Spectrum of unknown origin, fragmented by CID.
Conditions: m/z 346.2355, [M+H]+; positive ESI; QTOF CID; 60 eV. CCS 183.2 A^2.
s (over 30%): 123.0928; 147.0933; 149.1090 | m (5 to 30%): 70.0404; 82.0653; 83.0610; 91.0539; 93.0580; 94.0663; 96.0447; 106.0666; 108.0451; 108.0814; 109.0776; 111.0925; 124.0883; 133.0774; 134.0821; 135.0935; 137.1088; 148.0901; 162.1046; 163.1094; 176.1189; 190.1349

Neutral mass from [M+H]+: 346.2355 - 1.0073 = 345.2282 Da.
Mass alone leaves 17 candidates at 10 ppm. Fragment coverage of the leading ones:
C17H27N7O +1.5 ppm, 96%
C14H28FN7O2 -1.8 ppm, 85%
C15H32N5O2P -3.3 ppm, 85%
C17H27N7O was retained as the molecular formula: +1.5 ppm, RDBE 8, best fragment agreement.
Formulas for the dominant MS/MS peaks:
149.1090 C9H13N2+, loss of C8H15N5O
147.0933 C9H11N2+, loss of C8H17N5O
124.0883 C6H10N3+, loss of C11H18N4O
123.0928 C7H11N2+, loss of C10H17N5O
111.0925 C6H11N2+, loss of C11H17N5O
109.0776 C6H9N2+, loss of C11H19N5O
108.0814 C7H10N+, loss of C10H18N6O
96.0447 C5H6NO+, loss of C12H22N6
70.0404 C2H4N3+, loss of C15H24N4O
Correct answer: Cc1nn(C)c(C)c1C1C(NC(C)CCn2cncn2)CC(=O)N1C with formula C17H27N7O
